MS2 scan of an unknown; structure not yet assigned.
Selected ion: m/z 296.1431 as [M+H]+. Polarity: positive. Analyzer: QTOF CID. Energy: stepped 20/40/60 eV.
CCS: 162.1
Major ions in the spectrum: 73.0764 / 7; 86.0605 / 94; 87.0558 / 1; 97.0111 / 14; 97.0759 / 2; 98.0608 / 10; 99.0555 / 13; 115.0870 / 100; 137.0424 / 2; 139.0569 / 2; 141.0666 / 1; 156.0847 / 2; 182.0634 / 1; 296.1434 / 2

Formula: C14H21N3O2S
Smiles: CC(CNC(=O)N1CCNC(=O)CC1)Cc1cccs1
